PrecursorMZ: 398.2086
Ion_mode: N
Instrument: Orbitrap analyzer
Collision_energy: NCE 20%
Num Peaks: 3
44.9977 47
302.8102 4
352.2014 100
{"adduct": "[M+HCOO]-", "neutral_mass": "353.2103", "candidate_formulas": "C21H27N3O2 (+0.2 ppm), C16H30F3N3S (-2.4 ppm), C16H27F4N3O (+3.9 ppm); 16 CHNOPSFCl formulas within 5 ppm", "formula": "C21H27N3O2", "fragments": "352.2014 C21H26N3O2-", "class": "Quinolines and derivatives / Aminoquinolines and derivatives", "smiles": "Cc1cc(N2CCOCC2)nc2ccc(NC(=O)C3CCCCC3)cc12"}
